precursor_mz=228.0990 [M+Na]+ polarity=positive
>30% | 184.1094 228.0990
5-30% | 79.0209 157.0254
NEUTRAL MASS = 205.1103
CANDIDATE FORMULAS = C7H16ClN5 (+1.7 ppm), C12H15NO2 (-2.4 ppm)
FORMULA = C12H15NO2
FRAGMENTS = 184.1094 C11H15NNa+; 157.0254 C8H6NaO2+
GROUPS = carboxylic acid, tertiary amine, benzene ring, pyrrolidine
SMILES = O=C(O)C(c1ccccc1)N1CCCC1
INSTRUMENT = Orbitrap ID-X
COLLISION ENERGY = NCE 20/30/60 merged
